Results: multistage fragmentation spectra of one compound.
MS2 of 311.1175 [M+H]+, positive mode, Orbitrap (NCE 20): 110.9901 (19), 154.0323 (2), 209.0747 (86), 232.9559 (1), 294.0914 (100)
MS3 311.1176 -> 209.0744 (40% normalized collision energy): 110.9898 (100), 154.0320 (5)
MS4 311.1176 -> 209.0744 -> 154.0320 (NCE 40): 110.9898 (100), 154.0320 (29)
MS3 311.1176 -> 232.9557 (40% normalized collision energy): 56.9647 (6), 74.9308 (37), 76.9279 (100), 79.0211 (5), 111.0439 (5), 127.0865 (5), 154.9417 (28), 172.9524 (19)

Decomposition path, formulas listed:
C13H19N4O3S+ -(C3H6N2O2)-> C10H13N2OS+ -(C3H5N)-> C7H8NOS+
1. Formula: C13H18N4O3S
2. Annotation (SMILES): NC(=O)NC(=O)CCN1CCN(C(=O)c2ccsc2)CC1
